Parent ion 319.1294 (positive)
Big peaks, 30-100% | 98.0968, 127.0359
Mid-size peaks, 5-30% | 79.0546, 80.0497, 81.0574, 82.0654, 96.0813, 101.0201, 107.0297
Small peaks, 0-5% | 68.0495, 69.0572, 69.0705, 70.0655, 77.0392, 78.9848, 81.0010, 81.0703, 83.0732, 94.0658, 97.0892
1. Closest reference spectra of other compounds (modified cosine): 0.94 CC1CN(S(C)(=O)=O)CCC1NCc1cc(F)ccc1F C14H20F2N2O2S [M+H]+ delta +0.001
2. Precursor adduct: [M+H]+
3. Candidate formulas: C14H20F2N2O2S (+2.4 ppm), C11H19ClN6O3 (+4.4 ppm), C7H17F3N8OS (+7.3 ppm), C11H16F2N6O3 (-9.7 ppm); 56 CHNOPSFCl formulas within 10 ppm
4. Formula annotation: C14H20F2N2O2S
5. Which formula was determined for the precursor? C14H21F2N2O2S+
6. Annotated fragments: 127.0359 C7H5F2+, 107.0297 C7H4F+, 98.0968 C6H12N+, 96.0813 C6H10N+, 82.0654 C5H8N+
7. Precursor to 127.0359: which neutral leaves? C7H16N2O2S
8. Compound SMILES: CC1CN(S(C)(=O)=O)CCC1NCc1cccc(F)c1F
9. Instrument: Bruker timsTOF Pro 2
10. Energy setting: 60 eV
11. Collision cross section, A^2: 166.3
